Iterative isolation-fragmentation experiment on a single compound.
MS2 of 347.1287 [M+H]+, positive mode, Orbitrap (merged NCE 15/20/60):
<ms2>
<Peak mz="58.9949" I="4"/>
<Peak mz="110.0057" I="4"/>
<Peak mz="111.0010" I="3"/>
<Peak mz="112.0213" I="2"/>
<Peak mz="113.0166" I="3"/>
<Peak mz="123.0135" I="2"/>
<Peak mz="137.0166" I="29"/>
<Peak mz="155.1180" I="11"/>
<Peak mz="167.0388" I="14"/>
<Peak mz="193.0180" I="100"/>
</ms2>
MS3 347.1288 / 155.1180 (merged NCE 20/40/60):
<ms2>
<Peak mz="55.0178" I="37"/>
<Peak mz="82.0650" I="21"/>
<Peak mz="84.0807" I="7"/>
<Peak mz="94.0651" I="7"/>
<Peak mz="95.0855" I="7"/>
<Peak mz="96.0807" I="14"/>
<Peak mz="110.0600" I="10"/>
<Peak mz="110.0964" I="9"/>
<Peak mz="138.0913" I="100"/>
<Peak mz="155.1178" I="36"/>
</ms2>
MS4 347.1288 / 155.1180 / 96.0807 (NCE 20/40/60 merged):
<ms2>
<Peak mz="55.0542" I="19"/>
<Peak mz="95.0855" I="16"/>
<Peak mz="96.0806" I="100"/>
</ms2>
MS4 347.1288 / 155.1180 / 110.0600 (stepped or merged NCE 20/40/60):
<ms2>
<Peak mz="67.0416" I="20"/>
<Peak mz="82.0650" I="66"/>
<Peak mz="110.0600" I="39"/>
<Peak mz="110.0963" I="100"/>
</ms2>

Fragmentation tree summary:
C15H19N6O2S+, minus C7H4N4OS gives C8H15N2O+, minus C2H5NO gives C6H10N+
C15H19N6O2S+, minus C7H4N4OS gives C8H15N2O+, minus C2H7N gives C6H8NO+
formula: C15H18N6O2S
smiles: O=C1CCC(NC(=O)Nc2cn[nH]c2-c2nccs2)C2(CCC2)N1
